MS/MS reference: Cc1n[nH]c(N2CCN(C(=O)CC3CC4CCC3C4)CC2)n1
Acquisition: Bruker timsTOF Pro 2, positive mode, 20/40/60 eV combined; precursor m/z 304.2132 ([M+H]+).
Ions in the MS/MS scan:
mz_array = np.array([304.214, 168.125, 166.109, 125.083, 109.102, 95.086, 67.055])
intensity_array = np.array([0.25, 1.00, 0.03, 0.26, 0.11, 0.05, 0.04])
assignment = ["C16H26N5O+", "C7H14N5+", "C7H12N5+", "C5H9N4+", "C8H13+", "C7H11+", "C5H7+"]
CCS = 178.9
